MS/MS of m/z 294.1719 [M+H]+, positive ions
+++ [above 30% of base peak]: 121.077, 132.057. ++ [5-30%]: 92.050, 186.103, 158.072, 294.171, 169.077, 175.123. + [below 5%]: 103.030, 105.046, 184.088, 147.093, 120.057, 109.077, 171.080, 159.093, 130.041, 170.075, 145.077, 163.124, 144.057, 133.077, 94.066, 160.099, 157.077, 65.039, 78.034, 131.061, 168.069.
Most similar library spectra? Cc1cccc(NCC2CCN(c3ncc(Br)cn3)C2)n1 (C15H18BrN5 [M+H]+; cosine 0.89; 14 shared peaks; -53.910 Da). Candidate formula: C17H19N5. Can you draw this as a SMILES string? Cc1cccc(NCC2CCN(c3ncccc3C#N)C2)n1. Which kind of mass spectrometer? Bruker timsTOF Pro 2. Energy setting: 40 eV. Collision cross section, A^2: 164.9.
